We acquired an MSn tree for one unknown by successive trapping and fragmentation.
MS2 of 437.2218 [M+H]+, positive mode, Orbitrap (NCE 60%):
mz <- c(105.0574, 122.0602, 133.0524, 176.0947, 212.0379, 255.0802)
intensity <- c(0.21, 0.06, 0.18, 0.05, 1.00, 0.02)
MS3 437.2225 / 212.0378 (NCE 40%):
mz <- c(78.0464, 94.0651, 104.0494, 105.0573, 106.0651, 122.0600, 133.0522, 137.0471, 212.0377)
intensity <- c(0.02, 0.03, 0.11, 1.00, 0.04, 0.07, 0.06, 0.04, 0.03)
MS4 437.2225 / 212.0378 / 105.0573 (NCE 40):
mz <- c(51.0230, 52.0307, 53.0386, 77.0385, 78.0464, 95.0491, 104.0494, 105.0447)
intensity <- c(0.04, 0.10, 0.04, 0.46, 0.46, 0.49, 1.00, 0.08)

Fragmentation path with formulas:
C21H33N4O4S+, minus C12H23N3O gives C9H10NO3S+, minus C2H3O3S gives C7H7N+
{"formula": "C21H32N4O4S", "smiles": "c1cc(C)c(NS(C)(=O)=O)cc1C(=O)N1CCN(CC(=O)N2CCCCCC2)CC1"}
